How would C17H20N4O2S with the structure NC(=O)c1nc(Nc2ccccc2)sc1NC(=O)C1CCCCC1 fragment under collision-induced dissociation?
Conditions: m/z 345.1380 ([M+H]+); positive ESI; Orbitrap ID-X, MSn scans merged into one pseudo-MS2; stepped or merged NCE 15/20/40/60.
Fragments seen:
strong (>30%): 83.0855 [C6H11+] 235.0651 [C10H11N4OS+] 236.0491 [C10H10N3O2S+]
medium (5-30%): 55.0542 [C4H7+] 69.0334 [C4H5O+] 69.9746 173.0169 [C9H5N2S+] 183.0865 190.0434 [C9H8N3S+] 218.0386 [C10H8N3OS+] 328.1115 [C17H18N3O2S+] 345.1378 [C17H21N4O2S+]
weak (<5%): 104.0494 121.0106 136.0215 146.0712 149.0294 163.0325 189.0356 [C9H7N3S+] 191.0274
